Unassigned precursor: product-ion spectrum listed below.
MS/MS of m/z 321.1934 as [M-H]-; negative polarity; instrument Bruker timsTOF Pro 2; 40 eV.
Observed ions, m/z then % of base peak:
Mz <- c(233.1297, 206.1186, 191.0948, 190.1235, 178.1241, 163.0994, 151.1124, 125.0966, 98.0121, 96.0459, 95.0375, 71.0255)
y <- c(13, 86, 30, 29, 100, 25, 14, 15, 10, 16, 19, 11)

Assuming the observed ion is [M-H]-, M is 321.1934 + 1.0073 = 322.2007 Da.
Taking C16H26N4O3 from the 18 candidates at 10 ppm (+0.6 ppm error, RDBE 6).
My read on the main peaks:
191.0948 C9H11N4O-, loss of C7H14O2
190.1235 C12H16NO-, loss of C4H9N3O2
178.1241 C11H16NO-, loss of C5H9N3O2
163.0994 C8H11N4-, loss of C8H14O3
125.0966 C8H13O-, loss of C8H12N4O2
96.0459 C5H6NO-, loss of C11H19N3O2
95.0375 C3H3N4-, loss of C13H22O3
Cleavage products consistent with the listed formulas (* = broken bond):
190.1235 *CNC(=O)C1CC(*)(C2CCCCC2)C1
178.1241 *NC(=O)C1CC(*)(C2CCCCC2)C1
So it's N(Cc1nc(N(C)C)no1)C(=O)C1CC(O)(C2CCCCC2)C1, which fits C16H26N4O3.
